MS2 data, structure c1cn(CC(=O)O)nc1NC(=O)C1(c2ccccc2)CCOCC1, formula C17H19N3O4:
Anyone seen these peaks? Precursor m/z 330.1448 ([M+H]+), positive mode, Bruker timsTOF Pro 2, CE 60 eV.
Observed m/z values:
dominant, 30-100%: [91.054 [C7H7+], 103.054 [C8H7+], 105.070 [C8H9+], 128.063 [C10H8+]]
intermediate, 5-30%: [77.039 [C6H5+], 96.056 [C4H6N3+], 115.055 [C9H7+], 116.062 [C9H8+], 117.070 [C9H9+], 127.055 [C10H7+], 131.086 [C10H11+]]
minor, 0-5%: [79.054 [C6H7+], 143.086 [C11H11+]]
